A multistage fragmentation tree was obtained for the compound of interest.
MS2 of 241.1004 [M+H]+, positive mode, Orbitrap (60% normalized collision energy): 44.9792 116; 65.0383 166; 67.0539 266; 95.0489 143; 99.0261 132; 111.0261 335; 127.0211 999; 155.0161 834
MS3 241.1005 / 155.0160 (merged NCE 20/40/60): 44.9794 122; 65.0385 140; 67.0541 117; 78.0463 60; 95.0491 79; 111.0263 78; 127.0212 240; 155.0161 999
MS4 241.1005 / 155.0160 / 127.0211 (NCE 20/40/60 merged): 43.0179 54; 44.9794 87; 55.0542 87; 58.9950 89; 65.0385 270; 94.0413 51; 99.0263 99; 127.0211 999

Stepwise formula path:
C11H17N2O2S+, minus C4H10N2 gives C7H7O2S+, minus CO gives C6H7OS+
{"formula": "C11H16N2O2S", "smiles": "Cc1cc(C(=O)O)sc1CN1CCNCC1"}
